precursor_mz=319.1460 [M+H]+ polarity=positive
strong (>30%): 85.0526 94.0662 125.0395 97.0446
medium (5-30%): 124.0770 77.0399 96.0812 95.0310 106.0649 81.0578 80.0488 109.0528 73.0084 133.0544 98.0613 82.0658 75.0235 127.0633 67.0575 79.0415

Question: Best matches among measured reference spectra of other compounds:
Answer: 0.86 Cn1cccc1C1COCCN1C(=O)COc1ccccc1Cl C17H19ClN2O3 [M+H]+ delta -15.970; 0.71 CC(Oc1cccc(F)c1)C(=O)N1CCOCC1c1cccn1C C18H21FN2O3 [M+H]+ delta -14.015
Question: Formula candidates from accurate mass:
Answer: C10H19FN8OS (+0.2 ppm), C17H19FN2O3 (+2.4 ppm), C13H25ClF2O4 (-7.0 ppm), C14H23FN2O3S (-8.2 ppm); 47 CHNOPSFCl formulas within 10 ppm
Question: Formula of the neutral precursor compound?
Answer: C17H19FN2O3
Question: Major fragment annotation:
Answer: 125.0395 C7H6FO+, 97.0446 C6H6F+, 85.0526 C4H7NO+
Question: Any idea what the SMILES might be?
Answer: Cn1cccc1C1COCCN1C(=O)COc1ccccc1F
Question: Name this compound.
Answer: 2-(2-fluorophenoxy)-1-[3-(1-methyl-1H-pyrrol-2-yl)morpholin-4-yl]ethan-1-one
Question: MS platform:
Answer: Bruker timsTOF Pro 2
Question: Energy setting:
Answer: 60 eV
Question: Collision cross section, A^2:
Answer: 169.1
